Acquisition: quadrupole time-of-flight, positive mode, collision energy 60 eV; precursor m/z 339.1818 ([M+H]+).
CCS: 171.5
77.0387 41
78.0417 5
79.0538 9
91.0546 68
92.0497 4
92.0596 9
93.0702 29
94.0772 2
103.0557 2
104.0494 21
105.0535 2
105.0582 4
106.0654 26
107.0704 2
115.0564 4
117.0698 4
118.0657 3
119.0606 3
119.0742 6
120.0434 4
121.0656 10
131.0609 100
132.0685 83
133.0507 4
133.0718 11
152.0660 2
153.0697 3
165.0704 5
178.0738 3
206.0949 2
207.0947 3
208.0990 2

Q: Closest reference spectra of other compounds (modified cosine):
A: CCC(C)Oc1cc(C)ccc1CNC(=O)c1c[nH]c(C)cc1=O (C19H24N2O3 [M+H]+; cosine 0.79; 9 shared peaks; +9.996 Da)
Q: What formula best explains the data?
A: C19H22N4O2
Q: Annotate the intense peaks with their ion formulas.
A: 93.0702 C7H9+; 91.0546 C7H7+; 77.0387 C6H5+
Q: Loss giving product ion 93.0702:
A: C12H14N4O2
Q: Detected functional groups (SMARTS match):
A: amide; benzene ring
Q: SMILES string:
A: CC(C)OCc1ccc(CNC(=O)Cn2nnc3ccccc32)cc1
Q: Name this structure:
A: 2-(1H-1,2,3-benzotriazol-1-yl)-N-({4-[(propan-2-yloxy)methyl]phenyl}methyl)acetamide
